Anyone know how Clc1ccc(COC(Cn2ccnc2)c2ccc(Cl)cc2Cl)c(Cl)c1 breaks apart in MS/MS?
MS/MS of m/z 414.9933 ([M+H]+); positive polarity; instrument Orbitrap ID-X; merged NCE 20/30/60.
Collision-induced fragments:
[69.045,7] C3H5N2+,
[91.054,6] C7H7+,
[107.085,5],
[119.085,73],
[135.080,6],
[158.976,100] C7H5Cl2+,
[227.014,4] C10H9Cl2N2+,
[414.994,9] C18H15Cl4N2O+
